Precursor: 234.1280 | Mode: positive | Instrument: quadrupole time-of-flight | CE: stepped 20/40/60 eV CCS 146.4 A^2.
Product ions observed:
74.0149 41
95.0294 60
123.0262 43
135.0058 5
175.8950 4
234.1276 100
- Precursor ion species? [M+H-NH3]+
- Formula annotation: C14H19FN2O
- Precursor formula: C14H17FNO+
- Functional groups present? amide; primary amine; benzene ring; piperidine; aryl fluoride
- Canonical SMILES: CC1CCCN(C(=O)c2ccc(F)cc2)C1CN
